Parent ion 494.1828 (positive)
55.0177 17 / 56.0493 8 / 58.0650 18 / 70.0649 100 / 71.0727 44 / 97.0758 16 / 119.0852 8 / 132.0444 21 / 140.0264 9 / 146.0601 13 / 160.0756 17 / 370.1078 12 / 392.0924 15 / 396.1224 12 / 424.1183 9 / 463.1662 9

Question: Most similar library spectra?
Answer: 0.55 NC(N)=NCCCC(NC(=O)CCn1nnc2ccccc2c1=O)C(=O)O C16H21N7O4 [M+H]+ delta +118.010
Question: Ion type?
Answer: [M]+
Question: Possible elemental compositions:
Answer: C25H27ClN6O3 (+0.1 ppm), C20H35ClF4N2OS2 (+3.6 ppm), C17H32FN8O2PS2 (+4.5 ppm); 174 CHNOPSFCl formulas within 5 ppm
Question: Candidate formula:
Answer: C25H27ClN6O3
Question: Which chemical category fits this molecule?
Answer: Diazinanes / Piperazines
Question: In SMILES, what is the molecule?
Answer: C=CC(=O)Nc1cccc(Oc2nc(Nc3ccc(N4CCN(C)CC4)cc3OC)ncc2Cl)c1
Question: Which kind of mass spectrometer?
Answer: Orbitrap ID-X
Question: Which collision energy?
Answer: NCE 45%
